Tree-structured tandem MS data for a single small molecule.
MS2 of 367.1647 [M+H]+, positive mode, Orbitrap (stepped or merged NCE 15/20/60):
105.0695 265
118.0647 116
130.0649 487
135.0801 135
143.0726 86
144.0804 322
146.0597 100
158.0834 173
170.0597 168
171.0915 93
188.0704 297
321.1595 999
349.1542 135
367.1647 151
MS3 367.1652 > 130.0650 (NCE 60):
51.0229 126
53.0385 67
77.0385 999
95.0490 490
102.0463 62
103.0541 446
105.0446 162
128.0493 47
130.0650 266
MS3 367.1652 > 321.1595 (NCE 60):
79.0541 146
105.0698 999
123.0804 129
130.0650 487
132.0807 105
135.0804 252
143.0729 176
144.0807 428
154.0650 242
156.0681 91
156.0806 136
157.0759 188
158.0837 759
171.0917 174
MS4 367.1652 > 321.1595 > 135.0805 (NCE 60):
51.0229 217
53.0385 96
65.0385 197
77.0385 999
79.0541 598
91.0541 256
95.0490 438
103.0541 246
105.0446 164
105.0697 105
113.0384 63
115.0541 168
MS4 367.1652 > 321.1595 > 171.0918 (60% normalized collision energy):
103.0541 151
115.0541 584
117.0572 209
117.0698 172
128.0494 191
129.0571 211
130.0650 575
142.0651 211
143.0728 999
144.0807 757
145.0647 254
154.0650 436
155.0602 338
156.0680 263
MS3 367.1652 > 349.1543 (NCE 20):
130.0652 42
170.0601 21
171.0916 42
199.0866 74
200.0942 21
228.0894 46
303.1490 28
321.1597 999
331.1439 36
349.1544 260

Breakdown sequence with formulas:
C21H23N2O4+ -(C12H15NO4)-> C9H8N+
C21H23N2O4+ -(CH2O2)-> C20H21N2O2+ -(C11H10N2O)-> C9H11O+
C21H23N2O4+ -(CH2O2)-> C20H21N2O2+ -(C9H10O2)-> C11H11N2+
C21H23N2O4+ -(H2O)-> C21H21N2O3+
formula	C21H22N2O4
smiles	Cc1ccc(C)c(OCC(=O)NC(Cc2c[nH]c3ccccc23)C(=O)O)c1
